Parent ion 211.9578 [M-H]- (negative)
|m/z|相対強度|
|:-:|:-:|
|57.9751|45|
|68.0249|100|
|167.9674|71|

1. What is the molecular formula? C8H4ClNO2S
2. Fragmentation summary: 167.9674 C7H3ClNS-
3. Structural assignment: O=C(O)c1nsc2c(Cl)cccc12
4. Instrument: Orbitrap ID-X
5. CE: 60% (normalized)
